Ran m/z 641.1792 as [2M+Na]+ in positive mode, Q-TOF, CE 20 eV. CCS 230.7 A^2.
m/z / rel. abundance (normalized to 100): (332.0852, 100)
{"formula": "C14H16FN3O2S"}
